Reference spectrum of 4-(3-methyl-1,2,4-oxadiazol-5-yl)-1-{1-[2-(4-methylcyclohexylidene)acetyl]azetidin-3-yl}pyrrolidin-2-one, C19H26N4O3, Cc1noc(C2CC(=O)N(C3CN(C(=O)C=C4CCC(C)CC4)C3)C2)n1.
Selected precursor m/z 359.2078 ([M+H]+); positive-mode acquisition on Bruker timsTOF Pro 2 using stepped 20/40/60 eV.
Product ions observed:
81.0708:3 93.0705:6 94.0657:3 109.1021:7 122.0612:7 137.0971:24 140.0717:25 180.0780:3 206.0934:3 223.1200:12 224.1043:100 359.2080:34
